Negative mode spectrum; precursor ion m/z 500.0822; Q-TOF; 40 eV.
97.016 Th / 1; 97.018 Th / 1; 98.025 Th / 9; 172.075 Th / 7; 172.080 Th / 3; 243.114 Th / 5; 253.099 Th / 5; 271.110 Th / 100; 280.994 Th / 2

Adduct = [M+HCOO]-
Neutral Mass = 455.0845
Formula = C22H22BrN3O3
Rdbe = 13
Smiles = CC(NC(=O)C1CC(=O)N(c2ccccc2Br)C1)c1ccc2c(c1)CCC(=O)N2
